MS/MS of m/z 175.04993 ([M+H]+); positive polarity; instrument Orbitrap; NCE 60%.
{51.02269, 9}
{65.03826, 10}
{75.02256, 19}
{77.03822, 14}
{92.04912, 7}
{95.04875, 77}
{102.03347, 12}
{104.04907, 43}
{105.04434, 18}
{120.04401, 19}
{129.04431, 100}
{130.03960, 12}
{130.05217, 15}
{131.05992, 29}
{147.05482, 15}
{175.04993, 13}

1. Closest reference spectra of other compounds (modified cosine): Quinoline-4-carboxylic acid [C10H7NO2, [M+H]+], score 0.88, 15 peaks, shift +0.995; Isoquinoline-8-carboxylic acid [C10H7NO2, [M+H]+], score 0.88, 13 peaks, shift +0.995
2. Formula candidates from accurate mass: C9H6N2O2 (-1.6 ppm), C6H10ClF3 (+2.0 ppm), C4H7ClN6 (+3.3 ppm)
3. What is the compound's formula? C9H6N2O2
4. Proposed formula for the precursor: C9H7N2O2+
5. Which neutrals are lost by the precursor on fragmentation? CO (carbon monoxide) to 147.05482, CO2 (carbon dioxide) to 131.05992, CH2O2 (formic acid (or H2O + CO)) to 129.04431
6. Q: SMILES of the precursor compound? O=C(O)c1ccc2nccnc2c1
7. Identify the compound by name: Quinoxaline-6-carboxylic acid
